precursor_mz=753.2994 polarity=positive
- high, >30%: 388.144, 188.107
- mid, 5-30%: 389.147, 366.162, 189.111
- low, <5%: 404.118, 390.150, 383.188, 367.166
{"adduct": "[2M+Na]+", "formula": "C21H20FN3O2", "fragments": "388.144 C21H20FN3NaO2+; 188.107 C12H14NO+", "smiles": "c1cc2[nH]c(C(=O)NC(C)c3cccc(N4CCCC4=O)c3)cc2cc1F", "instrument": "Bruker timsTOF Pro 2", "collision_energy": "stepped 20/40/60 eV", "ccs": "267.5"}
